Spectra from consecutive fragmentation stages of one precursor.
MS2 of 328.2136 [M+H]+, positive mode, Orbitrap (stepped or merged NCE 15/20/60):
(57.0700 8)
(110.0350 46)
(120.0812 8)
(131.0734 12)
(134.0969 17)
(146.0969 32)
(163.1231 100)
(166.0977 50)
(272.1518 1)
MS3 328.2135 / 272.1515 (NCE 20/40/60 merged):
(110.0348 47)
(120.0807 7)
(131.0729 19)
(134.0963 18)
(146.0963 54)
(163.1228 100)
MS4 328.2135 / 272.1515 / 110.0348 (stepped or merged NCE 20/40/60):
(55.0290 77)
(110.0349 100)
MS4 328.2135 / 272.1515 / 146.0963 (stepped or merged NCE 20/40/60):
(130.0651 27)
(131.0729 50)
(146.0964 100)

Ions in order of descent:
C18H26N5O+, minus C4H8 gives C14H18N5O+, minus C10H14N2 gives C4H4N3O+
C18H26N5O+, minus C4H8 gives C14H18N5O+, minus C4H6N4O gives C10H12N+
Formula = C18H25N5O
Smiles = n1cc(NC(=O)N2CCN(C)c3ccccc3C2)cn1C(C)(C)C
Name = N-(1-tert-butyl-1H-pyrazol-4-yl)-1-methyl-2,3,4,5-tetrahydro-1H-1,4-benzodiazepine-4-carboxamide
